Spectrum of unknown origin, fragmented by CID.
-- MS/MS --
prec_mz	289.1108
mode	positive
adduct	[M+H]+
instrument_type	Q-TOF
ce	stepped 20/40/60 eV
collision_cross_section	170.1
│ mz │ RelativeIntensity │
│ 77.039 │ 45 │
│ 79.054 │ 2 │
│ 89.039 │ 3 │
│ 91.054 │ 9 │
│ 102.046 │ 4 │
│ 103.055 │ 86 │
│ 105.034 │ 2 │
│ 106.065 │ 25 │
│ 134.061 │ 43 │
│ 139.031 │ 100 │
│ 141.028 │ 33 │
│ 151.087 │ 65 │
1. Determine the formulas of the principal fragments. 151.087 C8H11N2O+, 139.031 C8H8Cl+, 134.061 C8H8NO+, 103.055 C8H7+, 77.039 C6H5+
2. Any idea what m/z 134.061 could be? C8H8NO+
3. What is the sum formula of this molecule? C16H17ClN2O
4. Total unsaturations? 9
5. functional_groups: amide; secondary amine; benzene ring; aryl chloride
6. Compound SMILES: CC(NCc1ccc(C(N)=O)cc1)c1ccccc1Cl
